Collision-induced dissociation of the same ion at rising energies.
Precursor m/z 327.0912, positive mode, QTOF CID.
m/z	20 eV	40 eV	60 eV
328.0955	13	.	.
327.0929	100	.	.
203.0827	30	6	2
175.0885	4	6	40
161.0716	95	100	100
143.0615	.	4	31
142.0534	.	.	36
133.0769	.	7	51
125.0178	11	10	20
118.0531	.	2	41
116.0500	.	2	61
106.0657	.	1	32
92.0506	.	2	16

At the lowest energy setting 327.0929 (C16H15N4O2S+) is the base peak; at the highest, 161.0716 (C9H9N2O+) is.
Question: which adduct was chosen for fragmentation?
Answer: [M+H]+
Question: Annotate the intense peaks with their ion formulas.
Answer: 203.0827 C11H11N2O2+, 161.0716 C9H9N2O+, 143.0615 C9H7N2+, 142.0534 C9H6N2+, 133.0769 C8H9N2+, 125.0178 C5H5N2S+, 118.0531 C7H6N2+, 116.0500 C8H6N+
Question: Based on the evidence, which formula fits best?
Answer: C16H14N4O2S
Question: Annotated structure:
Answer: Cc1[nH]c(=O)c(C#N)c(C)c1CCc1nc(-c2ccsc2)no1
